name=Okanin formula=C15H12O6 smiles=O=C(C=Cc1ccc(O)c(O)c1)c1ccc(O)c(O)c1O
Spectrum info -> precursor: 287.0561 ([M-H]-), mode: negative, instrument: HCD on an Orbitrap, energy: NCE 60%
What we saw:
135.0443, 100
123.0081, 10
107.0132, 7
151.0029, 5
134.0366, 4
95.0132, 3
